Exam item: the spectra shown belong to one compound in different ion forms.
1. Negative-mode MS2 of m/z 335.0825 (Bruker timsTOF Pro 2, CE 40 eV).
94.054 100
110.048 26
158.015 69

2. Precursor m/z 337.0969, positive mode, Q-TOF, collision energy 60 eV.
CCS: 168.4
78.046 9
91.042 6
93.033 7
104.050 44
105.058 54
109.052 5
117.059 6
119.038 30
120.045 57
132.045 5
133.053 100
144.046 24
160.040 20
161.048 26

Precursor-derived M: 336.0898 from 335.0825 as [M-H]-; 336.0896 from 337.0969 as [M+H]+.
formula	C14H16N4O4S
fragments	from the [M+H]+ precursor, 160.040 C9H6NO2+; 144.046 C9H6NO+; 120.045 C7H6NO+; 105.058 C7H7N+; 104.050 C7H6N+
smiles	Cc1n[nH]c(C)c1S(=O)(=O)N1CC(C(N)=O)Oc2ccccc21
